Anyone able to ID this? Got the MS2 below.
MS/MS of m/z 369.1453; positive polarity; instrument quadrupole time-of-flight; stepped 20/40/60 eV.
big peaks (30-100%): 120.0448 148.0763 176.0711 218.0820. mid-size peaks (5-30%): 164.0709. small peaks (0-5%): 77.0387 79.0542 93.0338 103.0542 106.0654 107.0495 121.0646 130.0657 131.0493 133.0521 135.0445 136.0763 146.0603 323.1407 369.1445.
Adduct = [M+H]+
Formula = C20H20N2O5
Groups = carboxylic acid; amide; lactam; benzene ring
Smiles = CC1Oc2ccccc2N(CCC(=O)NC(C(=O)O)c2ccccc2)C1=O
